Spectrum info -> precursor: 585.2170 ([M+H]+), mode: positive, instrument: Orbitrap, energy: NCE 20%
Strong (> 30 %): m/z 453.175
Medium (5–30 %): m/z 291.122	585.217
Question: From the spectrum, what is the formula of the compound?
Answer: C27H36O14
Question: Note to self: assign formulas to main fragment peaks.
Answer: 453.175 C22H29O10+; 291.122 C16H19O5+
Question: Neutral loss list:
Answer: C5H8O4 (an anhydropentose) to 453.175
Question: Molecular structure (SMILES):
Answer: COc1c2c(cc3oc(C)cc(=O)c13)OC(C(C)(C)OC1OC(COC3OCC(O)(CO)C3O)C(O)C(O)C1O)C2
